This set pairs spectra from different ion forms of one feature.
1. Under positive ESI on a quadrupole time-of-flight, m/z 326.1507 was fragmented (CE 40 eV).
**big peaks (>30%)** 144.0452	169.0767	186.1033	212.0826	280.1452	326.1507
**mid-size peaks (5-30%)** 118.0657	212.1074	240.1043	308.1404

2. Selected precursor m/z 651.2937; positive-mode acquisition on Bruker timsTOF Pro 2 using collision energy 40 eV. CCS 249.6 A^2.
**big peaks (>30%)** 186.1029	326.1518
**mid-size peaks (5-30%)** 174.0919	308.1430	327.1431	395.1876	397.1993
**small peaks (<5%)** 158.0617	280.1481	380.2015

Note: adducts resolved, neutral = 325.1434 from 326.1507 as [M+H]+; 325.1432 from 651.2937 as [2M+H]+.
Question: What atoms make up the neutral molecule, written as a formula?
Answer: C18H19N3O3
Question: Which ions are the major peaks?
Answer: from the [M+H]+ precursor, 280.1452 C17H18N3O+; 212.0826 C12H10N3O+; 186.1033 C11H12N3+; 169.0767 C11H9N2+; 144.0452 C9H6NO+
Question: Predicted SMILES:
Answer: Cc1nccc(-c2cccc(NC(=O)C3CCC(C(=O)O)C3)c2)n1
